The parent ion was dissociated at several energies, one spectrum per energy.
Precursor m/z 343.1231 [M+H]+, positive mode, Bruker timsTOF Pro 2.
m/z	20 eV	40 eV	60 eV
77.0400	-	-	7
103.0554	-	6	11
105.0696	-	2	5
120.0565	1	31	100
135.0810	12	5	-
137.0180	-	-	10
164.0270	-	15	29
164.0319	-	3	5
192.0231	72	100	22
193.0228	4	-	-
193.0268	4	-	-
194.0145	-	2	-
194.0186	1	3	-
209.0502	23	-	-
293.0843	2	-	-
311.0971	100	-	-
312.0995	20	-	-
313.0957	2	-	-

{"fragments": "311.0971 C16H15N4OS+, 209.0502 C8H9N4OS+, 192.0231 C8H6N3OS+, 135.0810 C9H11O+, 103.0554 C8H7+", "formula": "C17H18N4O2S", "smiles": "COC(CNC(=O)c1csc(-c2cnn(C)c2)n1)c1ccccc1"}
